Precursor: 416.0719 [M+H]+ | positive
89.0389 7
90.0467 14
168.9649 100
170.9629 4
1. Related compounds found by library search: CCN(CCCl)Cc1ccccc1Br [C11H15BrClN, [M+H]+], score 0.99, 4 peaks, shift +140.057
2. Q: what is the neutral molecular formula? C18H18BrN5O2
3. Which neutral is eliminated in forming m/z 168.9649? C11H13N5O2
4. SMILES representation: Cn1nc(C(=O)N(CCn2ccnc2)Cc2ccccc2Br)ccc1=O
5. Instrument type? Bruker timsTOF Pro 2
6. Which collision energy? 60 eV
7. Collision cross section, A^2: 189.2
